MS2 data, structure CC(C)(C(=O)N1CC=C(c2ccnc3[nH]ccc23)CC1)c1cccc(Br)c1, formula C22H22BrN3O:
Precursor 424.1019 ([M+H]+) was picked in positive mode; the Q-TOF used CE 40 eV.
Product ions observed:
- 118.0784=5% "C9H10+"
- 119.0611=2% "C7H7N2+"
- 132.0690=5%
- 157.0778=3% "C10H9N2+"
- 168.9659=7%
- 171.0926=35% "C11H11N2+"
- 172.0998=30% "C11H12N2+"
- 183.0928=4% "C12H11N2+"
- 184.0884=5% "C11H10N3+"
- 196.9971=40% "C9H10Br+"
- 198.1035=9% "C12H12N3+"
- 199.1113=100%
- 424.1025=37% "C22H23BrN3O+"
CCS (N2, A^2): 194.2
